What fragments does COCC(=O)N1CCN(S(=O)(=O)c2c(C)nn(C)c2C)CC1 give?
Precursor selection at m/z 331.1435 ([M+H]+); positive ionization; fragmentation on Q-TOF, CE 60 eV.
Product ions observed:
ms2:
  - {Mz: 68.050, intensity: 25}
  - {Mz: 82.065, intensity: 18}
  - {Mz: 83.060, intensity: 19}
  - {Mz: 97.077, intensity: 28}
  - {Mz: 109.077, intensity: 100}
  - {Mz: 123.093, intensity: 23}
  - {Mz: 125.073, intensity: 15}
  - {Mz: 173.038, intensity: 45}
